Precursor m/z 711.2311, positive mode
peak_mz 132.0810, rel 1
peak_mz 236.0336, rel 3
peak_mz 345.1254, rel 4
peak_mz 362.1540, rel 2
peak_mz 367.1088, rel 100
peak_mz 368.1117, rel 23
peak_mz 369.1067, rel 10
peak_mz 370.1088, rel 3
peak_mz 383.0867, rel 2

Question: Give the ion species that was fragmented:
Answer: [2M+Na]+
Question: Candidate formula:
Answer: C18H20N2O3S
Question: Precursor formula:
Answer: C36H40N4NaO6S2+
Question: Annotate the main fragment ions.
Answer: 367.1088 C18H20N2NaO3S+
Question: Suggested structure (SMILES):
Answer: Cc1ccc(S(=O)(=O)NC2CC2c2ccccc2)cc1NC(C)=O
Question: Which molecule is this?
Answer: N-{2-methyl-5-[(2-phenylcyclopropyl)sulfamoyl]phenyl}acetamide
Question: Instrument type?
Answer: Bruker timsTOF Pro 2
Question: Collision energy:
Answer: stepped 20/40/60 eV
Question: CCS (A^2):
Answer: 250.9
